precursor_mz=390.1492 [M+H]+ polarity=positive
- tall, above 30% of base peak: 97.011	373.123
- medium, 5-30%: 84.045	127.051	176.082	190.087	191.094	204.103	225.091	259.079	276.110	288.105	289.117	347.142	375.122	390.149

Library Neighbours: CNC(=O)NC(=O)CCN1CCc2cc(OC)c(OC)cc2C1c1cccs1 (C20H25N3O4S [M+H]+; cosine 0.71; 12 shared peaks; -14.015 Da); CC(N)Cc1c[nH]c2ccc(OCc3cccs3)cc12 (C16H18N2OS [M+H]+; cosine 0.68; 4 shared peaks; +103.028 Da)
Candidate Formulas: C19H23N3O4S (+2.6 ppm), C15H29ClFNO5S (-5.1 ppm), C11H22F3N7O3S (-9.7 ppm); 110 CHNOPSFCl formulas within 10 ppm
Formula: C19H23N3O4S
Smiles: COc1cc2c(cc1OC)C(c1cccs1)N(CCC(=O)NC(N)=O)CC2
Instrument: Bruker timsTOF Pro 2
Collision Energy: 20/40/60 eV combined
Ccs: 194.5
